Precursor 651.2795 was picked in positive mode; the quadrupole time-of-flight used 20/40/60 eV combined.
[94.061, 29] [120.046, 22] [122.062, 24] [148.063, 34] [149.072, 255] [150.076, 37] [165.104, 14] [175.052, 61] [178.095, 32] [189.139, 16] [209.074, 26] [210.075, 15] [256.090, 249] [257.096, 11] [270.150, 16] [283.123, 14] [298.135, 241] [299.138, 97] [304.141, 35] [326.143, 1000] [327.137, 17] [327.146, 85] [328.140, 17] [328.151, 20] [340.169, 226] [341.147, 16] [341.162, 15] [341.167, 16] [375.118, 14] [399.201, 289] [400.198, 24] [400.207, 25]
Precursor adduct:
[2M+H]+
Deduce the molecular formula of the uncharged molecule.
C14H17F2N5O2
Formula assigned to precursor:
C28H35F4N10O4+
Which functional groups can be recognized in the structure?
amide; methoxy; benzene ring
Q: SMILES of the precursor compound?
FC(F)CN(C(=O)c1ccc(OC)c(-n2cnnn2)c1)C(C)C
